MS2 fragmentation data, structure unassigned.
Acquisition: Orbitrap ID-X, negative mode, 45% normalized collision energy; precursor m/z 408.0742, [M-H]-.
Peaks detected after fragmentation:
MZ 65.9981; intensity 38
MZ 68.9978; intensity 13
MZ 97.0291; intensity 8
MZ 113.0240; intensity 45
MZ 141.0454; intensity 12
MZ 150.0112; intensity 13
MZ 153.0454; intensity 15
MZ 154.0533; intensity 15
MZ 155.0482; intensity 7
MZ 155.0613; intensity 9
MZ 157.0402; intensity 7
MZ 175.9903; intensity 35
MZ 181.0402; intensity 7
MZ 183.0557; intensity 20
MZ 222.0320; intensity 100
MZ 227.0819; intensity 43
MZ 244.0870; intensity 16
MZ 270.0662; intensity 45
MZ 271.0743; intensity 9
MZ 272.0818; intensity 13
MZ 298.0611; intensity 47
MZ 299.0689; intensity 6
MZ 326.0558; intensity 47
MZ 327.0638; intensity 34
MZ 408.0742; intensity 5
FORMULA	C21H16ClN3O4
SMILES	CCOC(=O)c1c(Nc2ccccc2Cl)oc(C=C2C=Nc3ncccc32)c1O
NAME	Cdc7-IN-1
